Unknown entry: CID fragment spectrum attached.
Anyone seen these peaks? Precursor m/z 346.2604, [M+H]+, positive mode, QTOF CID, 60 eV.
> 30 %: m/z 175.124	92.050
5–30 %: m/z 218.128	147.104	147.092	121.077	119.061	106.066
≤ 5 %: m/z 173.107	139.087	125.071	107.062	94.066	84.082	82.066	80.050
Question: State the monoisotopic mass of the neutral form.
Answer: 345.2529
Question: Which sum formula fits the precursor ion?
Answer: C19H32N5O+
Question: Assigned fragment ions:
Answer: 218.128 C12H16N3O+; 175.124 C11H15N2+; 121.077 C7H9N2+; 119.061 C7H7N2+; 92.050 C6H6N+
Question: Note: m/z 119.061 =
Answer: C7H7N2+
Question: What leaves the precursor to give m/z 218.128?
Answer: C7H16N2
Question: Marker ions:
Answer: 84.082 = tetrahydropyridinium (piperidine type)
Question: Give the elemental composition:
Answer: C19H31N5O
Question: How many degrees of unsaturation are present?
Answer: 7
Question: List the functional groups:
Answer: tertiary amine; urea; pyridine; piperidine; pyrrolidine
Question: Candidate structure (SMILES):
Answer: CN(C)CC1CCN(C(=O)NC2CCN(Cc3ccncc3)CC2)C1
